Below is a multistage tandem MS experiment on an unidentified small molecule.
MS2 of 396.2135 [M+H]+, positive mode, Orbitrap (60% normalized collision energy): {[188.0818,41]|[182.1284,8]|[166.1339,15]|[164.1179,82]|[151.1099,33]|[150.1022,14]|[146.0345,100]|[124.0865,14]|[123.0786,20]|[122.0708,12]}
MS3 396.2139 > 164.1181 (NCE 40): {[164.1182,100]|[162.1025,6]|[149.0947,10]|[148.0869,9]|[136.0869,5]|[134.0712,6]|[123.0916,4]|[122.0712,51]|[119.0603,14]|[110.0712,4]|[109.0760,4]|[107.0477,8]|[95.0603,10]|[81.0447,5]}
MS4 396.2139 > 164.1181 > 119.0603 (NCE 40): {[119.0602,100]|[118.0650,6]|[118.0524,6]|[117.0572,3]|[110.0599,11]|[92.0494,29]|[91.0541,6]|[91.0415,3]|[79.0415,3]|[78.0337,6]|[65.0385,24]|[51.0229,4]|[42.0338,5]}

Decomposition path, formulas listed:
C20H26N7O2+ -(C11H12N4O2)-> C9H14N3+ -(C2H7N)-> C7H7N2+
- Best-fit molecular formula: C20H25N7O2
- SMILES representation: Cc1cc(N2CCCC(NC(=O)c3cnc4c(cnn4C(C)C)c3)C2=O)n(C)n1
